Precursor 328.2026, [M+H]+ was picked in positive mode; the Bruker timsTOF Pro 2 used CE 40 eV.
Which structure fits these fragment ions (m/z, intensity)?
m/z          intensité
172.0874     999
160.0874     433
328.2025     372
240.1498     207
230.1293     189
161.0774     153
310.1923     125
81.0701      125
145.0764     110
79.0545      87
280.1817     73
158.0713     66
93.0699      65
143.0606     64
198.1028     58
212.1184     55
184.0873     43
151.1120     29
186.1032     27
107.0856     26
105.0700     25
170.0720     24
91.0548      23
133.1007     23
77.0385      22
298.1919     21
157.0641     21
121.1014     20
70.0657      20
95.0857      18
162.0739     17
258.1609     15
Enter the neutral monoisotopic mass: 327.1947. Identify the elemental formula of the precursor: C19H26N3O2+. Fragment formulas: 310.1923 C19H24N3O+, 240.1498 C15H18N3+, 230.1293 C13H16N3O+, 172.0874 C10H10N3+, 160.0874 C9H10N3+. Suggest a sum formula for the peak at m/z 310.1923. C19H24N3O+. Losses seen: H2O (water) to 310.1923, C4H8O2 (C4H8O2) to 240.1498. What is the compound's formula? C19H25N3O2. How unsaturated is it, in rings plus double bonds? 9. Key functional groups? alcohol, aniline nitrogen, benzene ring, pyrrolidine, pyrimidine. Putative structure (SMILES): Cc1cccc2ncnc(N3CCCC3C3COCCC3(C)O)c12. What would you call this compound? 4-methyl-3-[1-(5-methylquinazolin-4-yl)pyrrolidin-2-yl]oxan-4-ol.
